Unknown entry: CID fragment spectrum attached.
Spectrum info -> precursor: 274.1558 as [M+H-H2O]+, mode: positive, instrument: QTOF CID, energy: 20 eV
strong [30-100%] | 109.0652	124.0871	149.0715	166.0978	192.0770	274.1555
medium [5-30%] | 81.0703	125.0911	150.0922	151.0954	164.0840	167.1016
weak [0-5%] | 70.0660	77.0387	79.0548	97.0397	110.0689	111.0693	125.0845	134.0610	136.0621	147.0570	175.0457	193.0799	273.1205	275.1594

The [M+H-H2O]+ assignment implies a neutral mass of 274.1558 + 17.0033 = 291.1591 Da.
Mass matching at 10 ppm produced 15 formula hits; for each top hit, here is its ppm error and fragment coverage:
C8H21N9OS +0.4 ppm, 89%
C15H21N3O3 +2.7 ppm, 89%
C9H22N7O2P +6.3 ppm, 89%
C8H18FN9O2 +8.0 ppm, 89%
Result: C15H21N3O3 (+2.7 ppm, RDBE 7). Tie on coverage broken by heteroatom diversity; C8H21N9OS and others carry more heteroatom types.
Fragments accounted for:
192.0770 C9H10N3O2+, loss of C6H10
166.0978 C8H12N3O+, loss of C7H8O
150.0922 C9H12NO+, loss of C6H8N2O
149.0715 C8H9N2O+, loss of C7H11NO
124.0871 C6H10N3+, loss of C9H10O2
109.0652 C7H9O+, loss of C8H11N3O
81.0703 C6H9+, loss of C9H11N3O2
Taken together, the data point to CC(O)(CC(=O)N1CCCC1c1ccc(O)nn1)C1CC1 (C15H21N3O3).
Stereochemistry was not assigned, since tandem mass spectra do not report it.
